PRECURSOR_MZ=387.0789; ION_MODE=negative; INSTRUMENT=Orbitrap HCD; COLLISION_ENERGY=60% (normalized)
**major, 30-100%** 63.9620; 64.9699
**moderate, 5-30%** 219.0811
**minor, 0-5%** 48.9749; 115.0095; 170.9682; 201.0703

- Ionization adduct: [M-H]-
- Uncharged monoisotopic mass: 388.0860
- Candidate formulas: C13H24O9S2 (0.0 ppm), C16H21ClN2O5S (+0.5 ppm), C12H19F6O5P (-3.2 ppm), C14H18Cl2F4N4 (+4.4 ppm), C18H22Cl2O5 (+4.5 ppm); 91 CHNOPSFCl formulas within 5 ppm
- Elemental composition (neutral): C16H21ClN2O5S
- Functional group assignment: carboxylic acid; tertiary amine; sulfonamide; benzene ring; morpholine; aryl chloride
- SMILES: O=S(=O)(NCC1(N2CCOCC2)CC1)c1cc(C(=O)O)cc(Cl)c1C
